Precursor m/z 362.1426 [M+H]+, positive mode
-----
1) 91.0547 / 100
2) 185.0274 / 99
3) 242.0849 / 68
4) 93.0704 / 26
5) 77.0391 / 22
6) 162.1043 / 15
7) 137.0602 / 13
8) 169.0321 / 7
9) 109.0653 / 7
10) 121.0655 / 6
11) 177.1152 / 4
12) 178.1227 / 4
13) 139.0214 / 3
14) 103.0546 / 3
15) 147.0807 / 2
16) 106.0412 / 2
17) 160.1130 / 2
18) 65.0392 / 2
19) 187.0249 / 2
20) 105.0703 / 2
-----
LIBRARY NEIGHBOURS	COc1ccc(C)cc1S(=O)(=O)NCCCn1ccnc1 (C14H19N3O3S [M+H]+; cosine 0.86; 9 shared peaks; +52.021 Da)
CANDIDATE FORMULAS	C13H29Cl2N3O2S (-1.2 ppm), C19H23NO4S (+1.5 ppm), C12H28NO7PS (+8.1 ppm); 78 CHNOPSFCl formulas within 10 ppm
FORMULA	C19H23NO4S
PRECURSOR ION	C19H24NO4S+
FRAGMENTS	242.0849 C11H16NO3S+; 185.0274 C8H9O3S+; 91.0547 C7H7+
DIAGNOSTIC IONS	91.0547 = benzyl/tropylium; 77.0391 = phenyl
RDBE	9
SMILES	COc1ccc(C)cc1S(=O)(=O)N1CC(C)OCC1c1ccccc1
INSTRUMENT	Bruker timsTOF Pro 2
COLLISION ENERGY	stepped 20/40/60 eV
CCS	269.6
